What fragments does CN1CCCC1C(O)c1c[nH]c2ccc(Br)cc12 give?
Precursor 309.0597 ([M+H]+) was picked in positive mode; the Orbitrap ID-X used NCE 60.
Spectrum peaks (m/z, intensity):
strong (>30%): 84.081 [C5H10N+] 96.081 [C6H10N+] 130.065 [C9H8N+] 183.092 [C12H11N2+] 207.976 [C9H7BrN+] 211.123 [C14H15N2+]
medium (5-30%): 44.050 [C2H6N+] 212.131 [C14H16N2+]
